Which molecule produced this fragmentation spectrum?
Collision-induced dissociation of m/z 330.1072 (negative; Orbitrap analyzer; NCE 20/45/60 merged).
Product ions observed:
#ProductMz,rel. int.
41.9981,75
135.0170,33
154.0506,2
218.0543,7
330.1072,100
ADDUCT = [M-H]-
FORMULA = C14H16F3N3O3
GROUPS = carboxylic acid, amide, pyrazole, trifluoromethyl
SMILES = C1(CNC(=O)c2cc(C(F)(F)F)nn2C2CC2)(C(=O)O)CCC1
